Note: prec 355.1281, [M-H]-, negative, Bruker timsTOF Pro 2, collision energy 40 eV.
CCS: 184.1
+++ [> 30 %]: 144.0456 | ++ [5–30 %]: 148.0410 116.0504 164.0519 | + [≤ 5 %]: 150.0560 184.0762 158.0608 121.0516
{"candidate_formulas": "C13H25ClN2O7 (+1.0 ppm), C17H19F3N2O3 (+1.7 ppm), C15H19ClF2N6 (+7.3 ppm), C12H17F5N6O (-8.5 ppm); 82 CHNOPSFCl formulas within 10 ppm", "formula": "C17H19F3N2O3", "groups": "amide, lactam, benzene ring, trifluoromethyl", "smiles": "c1(OCC(F)(F)F)cc(C)ccc1NC(=O)C1CC(=O)N(C2CC2)C1"}
